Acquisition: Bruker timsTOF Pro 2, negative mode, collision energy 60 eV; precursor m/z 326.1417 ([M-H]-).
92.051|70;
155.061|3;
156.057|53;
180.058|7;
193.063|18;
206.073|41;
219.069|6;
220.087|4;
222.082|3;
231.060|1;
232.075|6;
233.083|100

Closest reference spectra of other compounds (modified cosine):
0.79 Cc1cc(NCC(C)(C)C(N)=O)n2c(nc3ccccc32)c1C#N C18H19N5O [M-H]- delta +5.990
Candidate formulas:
C9H22FN7O3S (+0.3 ppm), C20H17N5 (+1.8 ppm), C9H20ClF2N9 (-2.6 ppm), C14H27F2NOS2 (-3.8 ppm), C14H21F4NO3 (+9.8 ppm); 36 CHNOPSFCl formulas within 10 ppm
Identify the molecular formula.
C20H17N5
Which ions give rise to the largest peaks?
233.083 C14H9N4-; 232.075 C14H8N4-; 220.087 C14H10N3-; 219.069 C13H7N4-; 206.073 C13H8N3-; 193.063 C12H7N3-; 92.051 C6H6N-
Functional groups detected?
nitrile, benzene ring, pyridine, imidazole
2D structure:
c1cccc(CCNc2cc(C)c(C#N)c3nc4ccccc4n23)n1
